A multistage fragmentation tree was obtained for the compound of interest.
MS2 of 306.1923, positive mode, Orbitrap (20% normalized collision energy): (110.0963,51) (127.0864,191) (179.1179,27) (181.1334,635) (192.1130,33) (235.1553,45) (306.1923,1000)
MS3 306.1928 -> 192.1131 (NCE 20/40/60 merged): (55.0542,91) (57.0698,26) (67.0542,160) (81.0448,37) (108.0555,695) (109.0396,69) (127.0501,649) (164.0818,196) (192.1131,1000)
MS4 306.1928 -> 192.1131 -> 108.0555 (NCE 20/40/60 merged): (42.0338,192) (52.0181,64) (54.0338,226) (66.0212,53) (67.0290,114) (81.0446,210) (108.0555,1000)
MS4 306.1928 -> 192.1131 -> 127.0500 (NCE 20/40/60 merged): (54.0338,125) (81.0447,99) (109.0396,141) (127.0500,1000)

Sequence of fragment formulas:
C15H24N5O2+ -(C5H10N2O)-> C10H14N3O+ -(C5H8O)-> C5H6N3+
- Give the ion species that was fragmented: [M+H]+
- Elemental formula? C15H23N5O2
- SMILES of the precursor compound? CN1CCC(N2CCC(NC(=O)c3cn(C)cn3)CC2)C1=O
